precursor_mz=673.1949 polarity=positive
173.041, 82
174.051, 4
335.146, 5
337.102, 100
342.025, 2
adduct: [2M+H]+
formula: C16H17FN2O3S
fragments: 337.102 C16H18FN2O3S+
instrument: Bruker timsTOF Pro 2
collision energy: 40 eV
ccs: 239.1
